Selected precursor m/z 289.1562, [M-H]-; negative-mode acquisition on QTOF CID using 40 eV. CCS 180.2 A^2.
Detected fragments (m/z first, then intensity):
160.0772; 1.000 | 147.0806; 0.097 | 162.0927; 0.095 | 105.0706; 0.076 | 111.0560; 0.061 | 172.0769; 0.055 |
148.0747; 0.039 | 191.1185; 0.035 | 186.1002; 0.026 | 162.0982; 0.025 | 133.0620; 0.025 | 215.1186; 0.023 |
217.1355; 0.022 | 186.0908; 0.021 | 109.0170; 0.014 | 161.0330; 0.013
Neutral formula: C16H22N2O3. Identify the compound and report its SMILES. Cc1cc(C)cc(C(=O)N2CCN(CCC(=O)O)CC2)c1.
